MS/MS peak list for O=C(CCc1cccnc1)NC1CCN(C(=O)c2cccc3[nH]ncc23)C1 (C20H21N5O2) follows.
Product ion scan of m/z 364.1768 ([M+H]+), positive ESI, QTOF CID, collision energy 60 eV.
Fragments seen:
Big peaks: m/z 117.045 [C7H5N2+]	145.040 [C8H5N2O+]
Mid-size peaks: m/z 90.034 [C6H4N+]
Small peaks: m/z 106.066 [C7H8N+]
Collision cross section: 181.0
